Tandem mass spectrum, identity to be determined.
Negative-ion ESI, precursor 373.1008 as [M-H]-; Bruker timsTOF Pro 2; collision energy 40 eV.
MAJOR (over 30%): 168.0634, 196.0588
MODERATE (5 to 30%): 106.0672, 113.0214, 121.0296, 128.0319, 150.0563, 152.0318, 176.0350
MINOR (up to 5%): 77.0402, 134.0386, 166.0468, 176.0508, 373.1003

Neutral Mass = 374.1078
Precursor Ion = C19H15F2N2O4-
Fragments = 196.0588 C10H8F2NO-, 168.0634 C9H8F2N-, 150.0563 C8H8NO2-
Formula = C19H16F2N2O4
Rdbe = 12
Groups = carboxylic acid, amide, lactam, benzene ring, aryl fluoride
Smiles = O=C(O)c1ccc(CNC(=O)C2CCN(c3ccc(F)c(F)c3)C2=O)cc1
Name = 4-({[1-(3,4-difluorophenyl)-2-oxopyrrolidin-3-yl]formamido}methyl)benzoic acid
